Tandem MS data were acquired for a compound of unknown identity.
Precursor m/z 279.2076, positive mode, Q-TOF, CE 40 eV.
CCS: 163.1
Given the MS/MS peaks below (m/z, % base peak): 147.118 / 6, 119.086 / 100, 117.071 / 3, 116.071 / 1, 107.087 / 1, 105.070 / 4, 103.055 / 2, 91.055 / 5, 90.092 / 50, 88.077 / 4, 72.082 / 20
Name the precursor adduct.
[M+H]+
Neutral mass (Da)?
278.1994
Interpret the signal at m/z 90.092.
C4H12NO+
Mass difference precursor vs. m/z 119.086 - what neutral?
C7H16N2O2
Which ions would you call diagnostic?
91.055 = benzyl/tropylium
From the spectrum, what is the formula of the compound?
C16H26N2O2
Proposed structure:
CCN(CCO)C(=O)NC(C)Cc1ccc(C)cc1C
